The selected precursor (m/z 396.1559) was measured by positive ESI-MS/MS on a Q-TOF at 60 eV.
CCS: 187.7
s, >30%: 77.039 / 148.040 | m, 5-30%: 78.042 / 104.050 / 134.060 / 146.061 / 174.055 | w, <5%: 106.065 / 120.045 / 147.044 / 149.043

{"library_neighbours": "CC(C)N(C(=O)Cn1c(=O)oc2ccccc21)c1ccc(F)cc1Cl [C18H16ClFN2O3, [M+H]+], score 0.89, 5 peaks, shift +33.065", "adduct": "[M+H]+", "candidate_formulas": "C21H21N3O5 (+1.3 ppm), C16H22ClF4N5 (-3.4 ppm), C12H28F2N3O5PS (+7.8 ppm); 126 CHNOPSFCl formulas within 10 ppm", "formula": "C21H21N3O5", "fragments": "174.055 C10H8NO2+, 148.040 C8H6NO2+, 134.060 C8H8NO+, 104.050 C7H6N+, 77.039 C6H5+", "smiles": "CCCNC(=O)C1CN(C(=O)Cn2c(=O)oc3ccccc32)c2ccccc2O1"}
